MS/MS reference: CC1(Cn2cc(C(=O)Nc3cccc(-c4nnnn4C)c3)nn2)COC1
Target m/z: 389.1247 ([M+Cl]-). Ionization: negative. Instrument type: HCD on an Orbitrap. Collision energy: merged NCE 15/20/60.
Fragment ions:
[117.0452; 4% (C7H5N2-) / 131.0483; 76% (C7H5N3-) / 155.0483; 15% / 170.0354; 3% (C9H4N3O-) / 174.0781; 30% (C8H8N5-) / 197.0461; 3% (C10H5N4O-) / 198.0783; 19% / 285.1063; 2% / 325.1418; 63% / 353.1480; 100% (C16H17N8O2-) / 389.1248; 63%]
